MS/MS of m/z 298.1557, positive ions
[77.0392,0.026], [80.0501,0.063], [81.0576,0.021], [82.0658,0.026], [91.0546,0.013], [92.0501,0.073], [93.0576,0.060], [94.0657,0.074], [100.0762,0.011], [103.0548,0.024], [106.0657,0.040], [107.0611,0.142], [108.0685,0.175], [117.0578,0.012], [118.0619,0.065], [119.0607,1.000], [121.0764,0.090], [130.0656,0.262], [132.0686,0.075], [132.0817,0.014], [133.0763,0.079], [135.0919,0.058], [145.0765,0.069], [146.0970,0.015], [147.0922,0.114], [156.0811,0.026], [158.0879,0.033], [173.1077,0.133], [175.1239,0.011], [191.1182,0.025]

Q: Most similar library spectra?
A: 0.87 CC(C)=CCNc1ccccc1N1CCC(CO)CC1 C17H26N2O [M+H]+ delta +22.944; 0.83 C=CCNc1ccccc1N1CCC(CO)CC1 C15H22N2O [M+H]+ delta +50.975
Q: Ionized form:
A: [M+H]+
Q: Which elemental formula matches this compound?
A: C17H19N3O2
Q: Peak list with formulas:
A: 130.0656 C9H8N+, 119.0607 C7H7N2+, 108.0685 C6H8N2+
Q: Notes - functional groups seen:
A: alcohol, aniline nitrogen, nitrile, benzene ring, piperidine, furan
Q: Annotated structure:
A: c1ccc(N2CCC(O)CC2)c(NCc2ccc(C#N)o2)c1
Q: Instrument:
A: Bruker timsTOF Pro 2
Q: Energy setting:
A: 60 eV
Q: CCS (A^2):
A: 165.7
